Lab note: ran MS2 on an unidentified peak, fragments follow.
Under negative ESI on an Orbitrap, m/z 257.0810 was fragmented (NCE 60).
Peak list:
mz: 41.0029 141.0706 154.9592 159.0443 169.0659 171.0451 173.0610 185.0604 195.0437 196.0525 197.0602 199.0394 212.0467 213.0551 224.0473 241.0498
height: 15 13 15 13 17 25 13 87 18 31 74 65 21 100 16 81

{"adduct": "[M-H]-", "formula": "C15H14O4", "smiles": "COc1ccc(C=Cc2cc(O)cc(O)c2)cc1O", "name": "Rhapontigenin"}
